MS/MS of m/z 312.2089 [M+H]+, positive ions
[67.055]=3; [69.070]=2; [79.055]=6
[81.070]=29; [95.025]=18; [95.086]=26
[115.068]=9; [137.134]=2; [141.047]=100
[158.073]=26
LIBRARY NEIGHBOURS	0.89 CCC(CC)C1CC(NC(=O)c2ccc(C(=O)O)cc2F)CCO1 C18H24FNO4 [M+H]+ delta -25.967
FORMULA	C16H26FN3O2
GROUPS	amide, alcohol, pyrazole
SMILES	CC(C)C(NC(=O)c1cnn(CCF)c1)C1(CO)CCCC1
INSTRUMENT	Bruker timsTOF Pro 2
COLLISION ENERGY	40 eV
CCS	176.4
